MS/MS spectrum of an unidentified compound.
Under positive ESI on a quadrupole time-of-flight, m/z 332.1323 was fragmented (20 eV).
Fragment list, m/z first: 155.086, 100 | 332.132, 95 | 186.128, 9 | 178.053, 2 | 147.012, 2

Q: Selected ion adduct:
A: [M+H]+
Q: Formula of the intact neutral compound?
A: C18H21NO3S
Q: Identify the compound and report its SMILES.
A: O=C(C1CCS(=O)(=O)C1)N(C)CCc1cccc2ccccc12
